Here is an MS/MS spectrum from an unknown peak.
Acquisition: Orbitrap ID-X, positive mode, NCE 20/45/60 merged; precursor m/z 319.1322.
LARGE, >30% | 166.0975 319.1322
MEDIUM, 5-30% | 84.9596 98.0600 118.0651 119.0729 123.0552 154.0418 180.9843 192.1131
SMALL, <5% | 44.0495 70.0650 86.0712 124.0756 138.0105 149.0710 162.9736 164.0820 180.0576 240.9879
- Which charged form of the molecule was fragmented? [M+H]+
- Based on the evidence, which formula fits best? C16H19ClN4O
- Give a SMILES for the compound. Cc1[nH]c(N2CCN(c3cccc(Cl)c3)CC2)nc(=O)c1C
